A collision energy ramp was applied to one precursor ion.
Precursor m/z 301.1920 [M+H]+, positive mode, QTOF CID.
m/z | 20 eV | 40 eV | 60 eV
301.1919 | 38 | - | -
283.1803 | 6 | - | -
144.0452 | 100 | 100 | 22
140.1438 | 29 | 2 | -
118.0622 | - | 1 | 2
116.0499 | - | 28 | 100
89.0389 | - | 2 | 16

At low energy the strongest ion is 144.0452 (C9H6NO+), but at high energy 116.0499 (C8H6N+) outgrows it.
1. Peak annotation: 144.0452 C9H6NO+; 140.1438 C9H18N+; 116.0499 C8H6N+
2. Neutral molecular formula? C18H24N2O2
3. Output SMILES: C1CCN(C(=O)c2ccc3cc[nH]c3c2)C1(CO)CC(C)C
4. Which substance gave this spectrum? [1-(1H-indole-6-carbonyl)-2-(2-methylpropyl)pyrrolidin-2-yl]methanol
